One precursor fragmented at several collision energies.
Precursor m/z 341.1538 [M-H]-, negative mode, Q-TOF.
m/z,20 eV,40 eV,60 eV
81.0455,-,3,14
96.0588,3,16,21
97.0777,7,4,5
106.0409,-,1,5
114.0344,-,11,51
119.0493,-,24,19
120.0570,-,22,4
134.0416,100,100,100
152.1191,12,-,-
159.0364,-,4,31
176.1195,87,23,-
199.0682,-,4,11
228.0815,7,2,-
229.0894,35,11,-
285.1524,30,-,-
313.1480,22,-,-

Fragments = 152.1191 C8H14N3-, 81.0455 C4H5N2-
Formula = C17H19FN6O
Smiles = Cc1cc(NC(=O)c2cn(-c3ccc(F)cc3)nn2)n(C(C)(C)C)n1
